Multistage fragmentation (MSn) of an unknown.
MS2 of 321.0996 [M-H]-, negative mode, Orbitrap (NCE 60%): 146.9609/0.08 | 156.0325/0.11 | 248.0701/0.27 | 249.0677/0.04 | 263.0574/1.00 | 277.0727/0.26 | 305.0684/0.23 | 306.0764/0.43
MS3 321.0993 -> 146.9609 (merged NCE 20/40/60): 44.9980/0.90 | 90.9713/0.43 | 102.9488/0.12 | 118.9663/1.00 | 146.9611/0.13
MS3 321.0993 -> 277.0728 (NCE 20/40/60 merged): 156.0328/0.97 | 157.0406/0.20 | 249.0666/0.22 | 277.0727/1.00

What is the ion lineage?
C17H13N4O3- -(C2H4O)-> C15H9N4O2-
Formula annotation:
C17H14N4O3
Report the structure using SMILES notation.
COc1cc(OC)cc(-c2nc3c4ccccc4[nH]c(=O)n3n2)c1
